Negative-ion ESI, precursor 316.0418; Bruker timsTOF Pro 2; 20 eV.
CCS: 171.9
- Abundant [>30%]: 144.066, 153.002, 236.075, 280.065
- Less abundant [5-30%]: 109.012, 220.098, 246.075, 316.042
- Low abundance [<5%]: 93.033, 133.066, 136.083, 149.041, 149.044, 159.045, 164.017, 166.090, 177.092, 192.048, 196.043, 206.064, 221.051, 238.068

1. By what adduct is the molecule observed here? [M-H]-
2. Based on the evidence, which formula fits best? C13H16ClNO4S
3. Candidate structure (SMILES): CC(C(=O)N1CCOC(CC(=O)O)C1)c1ccc(Cl)s1
